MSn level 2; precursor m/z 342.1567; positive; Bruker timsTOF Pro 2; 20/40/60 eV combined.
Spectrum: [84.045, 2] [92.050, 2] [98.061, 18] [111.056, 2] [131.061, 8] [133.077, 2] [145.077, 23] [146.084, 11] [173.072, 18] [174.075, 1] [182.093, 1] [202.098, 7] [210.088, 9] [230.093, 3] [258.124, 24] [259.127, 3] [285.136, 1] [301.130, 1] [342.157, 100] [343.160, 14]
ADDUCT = [M+H]+
FORMULA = C17H19N5O3
SMILES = Cc1nnc(C2CN(C(=O)Cn3c(C)nc4ccccc43)CCO2)o1
